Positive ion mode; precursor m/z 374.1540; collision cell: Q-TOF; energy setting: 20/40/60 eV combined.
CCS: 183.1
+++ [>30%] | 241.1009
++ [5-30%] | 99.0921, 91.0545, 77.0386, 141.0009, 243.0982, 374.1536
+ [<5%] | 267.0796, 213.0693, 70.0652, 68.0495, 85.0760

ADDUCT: [M+H]+
FORMULA: C19H23N3O3S
SMILES: O=C(NCc1ccccc1)N1CCCN(S(=O)(=O)c2ccccc2)CC1
